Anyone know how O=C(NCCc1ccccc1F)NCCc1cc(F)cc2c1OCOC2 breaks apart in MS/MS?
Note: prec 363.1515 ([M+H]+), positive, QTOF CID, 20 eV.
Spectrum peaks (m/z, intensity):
| m/z | rel. int. | ion |
|---|---|---|
| 333.142 | 100 | C18H19F2N2O2+ |
| 168.082 | 72 | C9H11FNO+ |
| 140.087 | 45 | C8H11FN+ |
| 194.062 | 35 |  |
| 151.056 | 33 | C9H8FO+ |
| 123.061 | 5 | C8H8F+ |
| 363.152 | 2 | C19H21F2N2O3+ |
| 198.092 | 2 | C10H13FNO2+ |
